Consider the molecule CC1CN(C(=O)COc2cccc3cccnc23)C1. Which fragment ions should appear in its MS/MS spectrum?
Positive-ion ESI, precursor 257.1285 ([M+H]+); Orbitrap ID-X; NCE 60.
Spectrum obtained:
158.0600 100
128.0493 16
146.0600 7
145.0522 3
130.0650 2
117.0571 2
